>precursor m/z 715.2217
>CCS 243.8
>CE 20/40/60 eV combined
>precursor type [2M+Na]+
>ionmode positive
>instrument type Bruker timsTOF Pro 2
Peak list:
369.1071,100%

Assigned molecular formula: C15H20F2N2O3S
Rings/DBs: 6
